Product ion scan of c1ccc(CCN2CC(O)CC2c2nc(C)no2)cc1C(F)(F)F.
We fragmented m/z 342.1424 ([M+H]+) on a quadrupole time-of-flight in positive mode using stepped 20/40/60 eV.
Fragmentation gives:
mz: 133.046,153.052,173.058,240.100,258.111,342.143
relative abundance: 34,24,22,13,100,4
